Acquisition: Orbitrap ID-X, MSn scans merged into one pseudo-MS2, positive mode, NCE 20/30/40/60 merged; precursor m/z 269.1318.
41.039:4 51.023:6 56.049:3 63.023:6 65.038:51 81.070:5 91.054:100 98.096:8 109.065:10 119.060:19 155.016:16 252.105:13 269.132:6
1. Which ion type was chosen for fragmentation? [M+H]+
2. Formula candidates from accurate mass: C13H20N2O2S (-0.1 ppm), C11H14F2N6 (-1.0 ppm), C12H22ClFO3 (+1.4 ppm), C8H21ClN6S (+3.1 ppm), C10H18F2N2O4 (+4.0 ppm); 9 CHNOPSFCl formulas within 5 ppm
3. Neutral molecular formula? C13H20N2O2S
4. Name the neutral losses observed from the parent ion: H3N (ammonia) to 252.105
5. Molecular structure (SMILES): Cc1ccc(S(=O)(=O)NC2CCCCC2N)cc1
